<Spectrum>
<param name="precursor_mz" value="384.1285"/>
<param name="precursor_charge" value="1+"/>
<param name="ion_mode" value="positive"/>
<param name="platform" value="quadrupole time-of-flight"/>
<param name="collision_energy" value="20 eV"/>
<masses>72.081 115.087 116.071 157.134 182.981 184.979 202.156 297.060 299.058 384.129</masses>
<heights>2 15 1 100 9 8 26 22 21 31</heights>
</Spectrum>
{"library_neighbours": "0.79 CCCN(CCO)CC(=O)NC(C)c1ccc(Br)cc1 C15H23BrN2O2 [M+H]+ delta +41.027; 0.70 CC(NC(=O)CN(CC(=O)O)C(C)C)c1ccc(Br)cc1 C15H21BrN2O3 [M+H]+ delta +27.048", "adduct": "[M+H]+", "neutral_mass": "383.1208", "formula": "C17H26BrN3O2", "precursor_ion": "C17H27BrN3O2+", "rdbe": "6", "smiles": "CCN(CC(=O)NC(C)C)CC(=O)NC(C)c1ccc(Br)cc1"}
